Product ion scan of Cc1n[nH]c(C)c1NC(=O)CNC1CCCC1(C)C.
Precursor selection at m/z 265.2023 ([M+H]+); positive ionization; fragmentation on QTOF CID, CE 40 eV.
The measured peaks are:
112.0874 / 100 | 95.0608 / 53 | 97.1017 / 13 | 124.0875 / 9 | 122.0718 / 4 | 169.1098 / 4 | 126.1287 / 3
Ion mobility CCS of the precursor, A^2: 169.5
